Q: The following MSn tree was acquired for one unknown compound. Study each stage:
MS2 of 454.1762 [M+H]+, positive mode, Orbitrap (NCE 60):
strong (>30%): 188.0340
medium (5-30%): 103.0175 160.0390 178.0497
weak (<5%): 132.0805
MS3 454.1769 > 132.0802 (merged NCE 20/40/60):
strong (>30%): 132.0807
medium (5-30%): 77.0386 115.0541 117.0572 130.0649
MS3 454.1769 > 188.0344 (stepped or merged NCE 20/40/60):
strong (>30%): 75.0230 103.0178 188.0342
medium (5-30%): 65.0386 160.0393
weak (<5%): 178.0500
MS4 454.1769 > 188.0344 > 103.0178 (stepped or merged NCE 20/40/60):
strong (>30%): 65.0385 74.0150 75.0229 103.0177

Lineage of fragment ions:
C27H24N3O4+ -(C18H14N2O4)-> C9H10N+
C27H24N3O4+ -(C17H18N2O)-> C10H6NO3+ -(C3H3NO2)-> C7H3O+
FORMULA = C27H23N3O4
SMILES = C1(C(=O)Nc2ccccc2C)CCc2ccccc2N1C(=O)c1ccc2c(c1)C(=O)N(C)C2=O
